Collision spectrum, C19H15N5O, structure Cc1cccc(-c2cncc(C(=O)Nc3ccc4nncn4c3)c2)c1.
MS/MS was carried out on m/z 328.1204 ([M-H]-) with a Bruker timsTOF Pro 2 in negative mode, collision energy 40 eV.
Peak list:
(91.031,3.9) [C5H3N2-] (108.021,4.9) (116.025,5.8) [C6H2N3-] (159.032,100.0) [C7H3N4O-] (168.082,22.8) [C12H10N-] (285.115,9.4) (301.110,3.8) (328.121,19.1) [C19H14N5O-]
